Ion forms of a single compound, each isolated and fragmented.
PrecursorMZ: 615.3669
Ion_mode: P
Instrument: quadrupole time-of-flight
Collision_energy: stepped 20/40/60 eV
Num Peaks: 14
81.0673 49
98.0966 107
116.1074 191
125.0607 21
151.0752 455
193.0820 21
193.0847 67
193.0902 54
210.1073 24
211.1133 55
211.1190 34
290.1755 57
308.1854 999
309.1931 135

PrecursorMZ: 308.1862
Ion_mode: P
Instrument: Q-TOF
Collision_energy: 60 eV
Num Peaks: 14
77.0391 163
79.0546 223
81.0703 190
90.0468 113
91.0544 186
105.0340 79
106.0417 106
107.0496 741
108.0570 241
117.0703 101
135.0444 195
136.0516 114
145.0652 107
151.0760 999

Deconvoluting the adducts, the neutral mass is 307.1798 from 615.3669 as [2M+H]+; 307.1789 from 308.1862 as [M+H]+.
MolecularFormula: C17H25NO4. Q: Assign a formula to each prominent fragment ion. from the [2M+H]+ precursor, 308.1854 C17H26NO4+; 290.1755 C17H24NO3+; 151.0752 C9H11O2+; 116.1074 C6H14NO+; 98.0966 C6H12N+. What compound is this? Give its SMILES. COc1ccc(CCC(=O)NC2CCC(O)CC2)cc1OC.
